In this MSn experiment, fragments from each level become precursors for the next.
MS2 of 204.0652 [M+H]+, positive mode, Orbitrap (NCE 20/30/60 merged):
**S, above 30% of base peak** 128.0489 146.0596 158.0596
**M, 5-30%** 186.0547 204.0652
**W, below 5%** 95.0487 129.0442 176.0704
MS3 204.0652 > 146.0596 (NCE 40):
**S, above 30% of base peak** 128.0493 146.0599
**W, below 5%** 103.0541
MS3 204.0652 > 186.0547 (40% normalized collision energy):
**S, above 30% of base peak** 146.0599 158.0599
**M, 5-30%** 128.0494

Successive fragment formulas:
C11H10NO3+ -(C2H2O2)-> C9H8NO+
C11H10NO3+ -(H2O)-> C11H8NO2+
formula: C11H9NO3
smiles: O=C(O)Cn1ccc2ccccc2c1=O
name: 2-(1-OXOISOQUINOLIN-2(1H)-YL)ACETIC ACID
